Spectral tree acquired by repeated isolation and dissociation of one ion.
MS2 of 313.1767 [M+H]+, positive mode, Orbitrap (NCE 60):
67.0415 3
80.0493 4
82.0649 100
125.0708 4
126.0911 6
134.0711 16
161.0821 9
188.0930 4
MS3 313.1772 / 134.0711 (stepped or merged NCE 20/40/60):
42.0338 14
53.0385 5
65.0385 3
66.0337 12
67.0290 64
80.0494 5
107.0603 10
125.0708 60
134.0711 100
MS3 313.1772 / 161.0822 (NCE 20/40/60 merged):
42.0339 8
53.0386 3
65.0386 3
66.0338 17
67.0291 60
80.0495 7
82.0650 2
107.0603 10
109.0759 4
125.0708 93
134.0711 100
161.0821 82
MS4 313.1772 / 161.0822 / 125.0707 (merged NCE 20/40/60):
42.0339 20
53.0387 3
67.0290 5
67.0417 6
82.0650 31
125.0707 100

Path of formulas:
C16H21N6O+, minus C9H13N3O gives C7H8N3+
Formula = C16H20N6O
Smiles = Cc1cc(C)n2ncc(-c3noc(CCC4CCNC4)n3)c2n1
